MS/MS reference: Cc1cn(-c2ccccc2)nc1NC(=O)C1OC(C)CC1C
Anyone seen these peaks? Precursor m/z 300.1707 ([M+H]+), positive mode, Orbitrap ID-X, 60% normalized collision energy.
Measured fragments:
minor, below 5% at m/z 79.054 [C6H7+] 132.081 172.087 [C10H10N3+].
moderate, 5-30% at m/z 81.070 [C6H9+] 99.080 [C6H11O+] 117.057 130.065 157.076 [C10H9N2+] 174.103 [C10H12N3+] 184.087 [C11H10N3+] 200.082 [C11H10N3O+].
major, above 30% of base peak at m/z 43.018 [C2H3O+].
